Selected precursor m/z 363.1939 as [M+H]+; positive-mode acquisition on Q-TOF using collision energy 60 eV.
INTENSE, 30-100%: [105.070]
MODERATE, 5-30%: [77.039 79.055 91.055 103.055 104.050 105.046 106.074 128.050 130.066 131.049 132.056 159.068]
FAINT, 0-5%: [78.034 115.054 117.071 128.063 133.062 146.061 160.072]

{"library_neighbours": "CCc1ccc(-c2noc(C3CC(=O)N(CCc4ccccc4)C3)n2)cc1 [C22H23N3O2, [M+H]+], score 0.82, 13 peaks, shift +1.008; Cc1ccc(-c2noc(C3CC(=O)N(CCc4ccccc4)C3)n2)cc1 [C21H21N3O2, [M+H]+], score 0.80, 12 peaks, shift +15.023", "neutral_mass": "362.1855", "candidate_formulas": "C20H22N6O (+3.1 ppm), C15H28FN4O3P (-4.6 ppm), C19H26N2O5 (+6.8 ppm); 53 CHNOPSFCl formulas within 10 ppm", "formula": "C20H22N6O", "fragments": "159.068 C8H7N4+; 130.066 C9H8N+; 105.070 C8H9+; 103.055 C8H7+; 79.055 C6H7+", "rdbe": "13", "smiles": "C=CCN(CCc1ccccc1)C(=O)NCc1cccnc1-n1cncn1"}
